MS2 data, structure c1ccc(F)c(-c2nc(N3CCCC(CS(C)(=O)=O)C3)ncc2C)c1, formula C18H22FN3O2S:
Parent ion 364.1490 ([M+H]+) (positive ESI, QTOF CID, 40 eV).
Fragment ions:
tall, above 30% of base peak: 202.0896; 216.0942; 230.1096; 256.1254; 270.1409; 284.1564; 364.1497
medium, 5-30%: 188.0754; 228.0958; 229.1072; 242.1098; 244.1253
